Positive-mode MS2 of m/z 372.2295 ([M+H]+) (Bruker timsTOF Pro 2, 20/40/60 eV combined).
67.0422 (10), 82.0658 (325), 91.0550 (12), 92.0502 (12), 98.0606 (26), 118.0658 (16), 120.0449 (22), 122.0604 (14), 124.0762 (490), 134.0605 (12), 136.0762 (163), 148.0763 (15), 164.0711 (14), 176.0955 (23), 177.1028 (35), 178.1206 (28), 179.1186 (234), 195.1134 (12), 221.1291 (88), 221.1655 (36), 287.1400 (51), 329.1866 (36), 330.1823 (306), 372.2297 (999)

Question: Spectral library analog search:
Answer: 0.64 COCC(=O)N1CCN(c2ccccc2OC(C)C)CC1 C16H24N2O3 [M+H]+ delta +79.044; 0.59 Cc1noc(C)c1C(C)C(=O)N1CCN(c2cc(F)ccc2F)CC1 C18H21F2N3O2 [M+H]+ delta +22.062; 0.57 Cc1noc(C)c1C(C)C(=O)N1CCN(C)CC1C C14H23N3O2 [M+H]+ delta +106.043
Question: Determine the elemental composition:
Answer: C21H29N3O3
Question: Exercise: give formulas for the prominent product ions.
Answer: 330.1823 C18H24N3O3+; 329.1866 C19H25N2O3+; 221.1655 C13H21N2O+; 221.1291 C12H17N2O2+; 179.1186 C10H15N2O+; 136.0762 C8H10NO+; 124.0762 C7H10NO+; 82.0658 C5H8N+
Question: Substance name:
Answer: 2-(3,5-dimethyl-1,2-oxazol-4-yl)-1-{4-[2-(propan-2-yloxy)phenyl]piperazin-1-yl}propan-1-one
Question: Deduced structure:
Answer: c1(N2CCN(C(=O)C(C)c3c(C)noc3C)CC2)ccccc1OC(C)C
